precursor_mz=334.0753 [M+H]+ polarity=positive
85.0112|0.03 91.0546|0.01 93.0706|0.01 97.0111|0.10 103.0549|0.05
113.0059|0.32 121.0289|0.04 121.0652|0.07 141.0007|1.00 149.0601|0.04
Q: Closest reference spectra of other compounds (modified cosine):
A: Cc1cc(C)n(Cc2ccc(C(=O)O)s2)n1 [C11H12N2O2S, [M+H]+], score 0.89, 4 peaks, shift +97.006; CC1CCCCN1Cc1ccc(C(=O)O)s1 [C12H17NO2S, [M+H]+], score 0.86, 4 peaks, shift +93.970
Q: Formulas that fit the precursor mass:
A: C16H15NO5S (+2.8 ppm), C11H16ClN5O3S (+5.4 ppm), C9H9F6N5O2 (+5.9 ppm), C9H12FN7O4S (+7.4 ppm), C9H7F4N9O (-8.8 ppm); 77 CHNOPSFCl formulas within 10 ppm
Q: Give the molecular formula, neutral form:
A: C16H15NO5S
Q: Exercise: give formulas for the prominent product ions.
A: 149.0601 C9H9O2+, 141.0007 C6H5O2S+, 121.0652 C8H9O+, 121.0289 C7H5O2+, 113.0059 C5H5OS+, 103.0549 C8H7+, 97.0111 C5H5S+
Q: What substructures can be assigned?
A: carboxylic acid; amide; benzene ring; thiophene
Q: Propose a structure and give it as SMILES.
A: CC1Oc2ccccc2OC1C(=O)NCc1ccc(C(=O)O)s1
Q: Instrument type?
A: Bruker timsTOF Pro 2
Q: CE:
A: 40 eV
Q: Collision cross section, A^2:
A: 177.5
